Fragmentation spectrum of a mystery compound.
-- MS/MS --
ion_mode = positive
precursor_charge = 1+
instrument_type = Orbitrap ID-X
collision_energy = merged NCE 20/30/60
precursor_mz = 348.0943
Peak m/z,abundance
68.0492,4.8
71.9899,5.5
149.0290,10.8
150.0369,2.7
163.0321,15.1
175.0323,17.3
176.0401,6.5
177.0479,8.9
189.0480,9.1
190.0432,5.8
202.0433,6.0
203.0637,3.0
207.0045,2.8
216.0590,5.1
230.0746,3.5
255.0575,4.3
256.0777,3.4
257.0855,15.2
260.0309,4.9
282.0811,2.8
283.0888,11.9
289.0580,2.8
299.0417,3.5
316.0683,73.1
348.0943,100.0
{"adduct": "[M+H]+", "formula": "C15H17N5OS2", "smiles": "COCc1nsc(N2CCN(c3nc4ccccc4s3)CC2)n1"}
